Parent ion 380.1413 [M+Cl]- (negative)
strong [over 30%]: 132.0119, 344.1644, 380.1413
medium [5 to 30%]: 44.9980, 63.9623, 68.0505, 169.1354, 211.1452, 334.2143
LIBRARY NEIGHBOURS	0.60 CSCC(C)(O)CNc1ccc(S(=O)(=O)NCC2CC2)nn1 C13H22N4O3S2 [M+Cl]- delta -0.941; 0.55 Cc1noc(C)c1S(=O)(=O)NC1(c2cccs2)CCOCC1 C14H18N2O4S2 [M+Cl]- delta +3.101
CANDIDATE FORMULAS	C15H27N3O4S (-1.0 ppm), C17H28ClNO4 (+3.5 ppm), C15H25ClFN5O (-3.7 ppm), C10H22F3N7O3 (-5.0 ppm); 25 CHNOPSFCl formulas within 5 ppm
FORMULA	C15H27N3O4S
FRAGMENTS	344.1644 C15H26N3O4S-, 211.1452 C11H19N2O2-, 132.0119 C4H6NO2S-, 68.0505 C4H6N-, 63.9623 O2S-
SMILES	CC(C)N1C(=O)CN(C(=O)CC2(C)CCS(=O)(=O)N2)CC1(C)C
INSTRUMENT	Orbitrap ID-X
COLLISION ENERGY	NCE 15/20/60 merged
